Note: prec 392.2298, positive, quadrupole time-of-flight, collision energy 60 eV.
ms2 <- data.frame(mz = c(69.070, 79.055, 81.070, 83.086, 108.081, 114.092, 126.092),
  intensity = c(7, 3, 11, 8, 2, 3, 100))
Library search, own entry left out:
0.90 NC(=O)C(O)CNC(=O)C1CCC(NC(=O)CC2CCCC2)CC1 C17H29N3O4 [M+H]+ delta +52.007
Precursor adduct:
[M+H]+
Assigned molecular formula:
C19H29N5O4
Main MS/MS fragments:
126.092 C7H12NO+, 83.086 C6H11+, 81.070 C6H9+, 69.070 C5H9+
Detected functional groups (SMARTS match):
amide
Any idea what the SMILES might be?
CC(C)(NC(=O)C1CCC(NC(=O)C2CCCC2)CC1)c1noc(C(N)=O)n1
